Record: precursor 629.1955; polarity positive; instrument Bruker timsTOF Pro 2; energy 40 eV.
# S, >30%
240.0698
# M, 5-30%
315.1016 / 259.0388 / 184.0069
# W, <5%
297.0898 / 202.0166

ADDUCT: [2M+H]+
FORMULA: C13H18N2O5S
SMILES: CC(C)(C)NS(=O)(=O)c1ccc(C(=O)NCC(=O)O)cc1
